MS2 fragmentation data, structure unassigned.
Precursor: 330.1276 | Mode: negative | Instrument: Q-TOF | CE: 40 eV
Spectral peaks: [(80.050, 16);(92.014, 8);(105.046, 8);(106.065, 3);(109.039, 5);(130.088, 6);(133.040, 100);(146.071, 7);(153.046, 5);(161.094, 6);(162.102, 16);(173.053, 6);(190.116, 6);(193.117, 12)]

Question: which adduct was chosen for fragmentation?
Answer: [M-H]-
Question: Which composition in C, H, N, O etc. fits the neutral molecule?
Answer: C14H19F2N3O4
Question: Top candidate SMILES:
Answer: n1c(NC(=O)N2CC(CO)CC2CO)cccc1OCC(F)F
